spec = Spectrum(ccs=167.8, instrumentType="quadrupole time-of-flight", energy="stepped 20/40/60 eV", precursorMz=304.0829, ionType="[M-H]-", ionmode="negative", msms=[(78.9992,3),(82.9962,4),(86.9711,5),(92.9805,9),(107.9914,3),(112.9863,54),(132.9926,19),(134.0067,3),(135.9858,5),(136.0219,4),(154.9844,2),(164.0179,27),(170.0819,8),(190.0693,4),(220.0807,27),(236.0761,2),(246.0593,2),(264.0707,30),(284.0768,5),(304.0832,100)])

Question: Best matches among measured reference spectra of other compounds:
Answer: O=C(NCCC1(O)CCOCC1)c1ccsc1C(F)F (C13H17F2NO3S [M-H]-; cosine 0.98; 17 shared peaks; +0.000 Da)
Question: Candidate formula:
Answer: C13H17F2NO3S
Question: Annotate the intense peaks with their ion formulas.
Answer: 264.0707 C13H14NO3S-; 220.0807 C12H14NOS-; 112.9863 C5H2FS-
Question: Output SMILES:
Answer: O=C(NCCC1(O)CCCOC1)c1ccsc1C(F)F
